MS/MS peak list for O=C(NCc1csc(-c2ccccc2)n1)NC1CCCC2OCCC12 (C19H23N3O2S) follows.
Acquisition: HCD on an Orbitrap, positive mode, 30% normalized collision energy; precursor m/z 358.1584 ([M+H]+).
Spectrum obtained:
174.0368;100 C10H8NS+
191.0633;46 C10H11N2S+
217.0428;13 C11H9N2OS+
142.1223;2 C8H16NO+
